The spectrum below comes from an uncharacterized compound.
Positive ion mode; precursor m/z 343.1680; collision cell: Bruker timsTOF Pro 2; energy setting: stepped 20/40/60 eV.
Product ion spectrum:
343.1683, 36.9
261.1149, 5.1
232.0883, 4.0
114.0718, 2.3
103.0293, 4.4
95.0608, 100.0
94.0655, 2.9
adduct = [M+H]+
formula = C17H19FN6O
smiles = Cn1ccnc1CN1CC(F)CC1CNC(=O)c1ccc(C#N)cn1
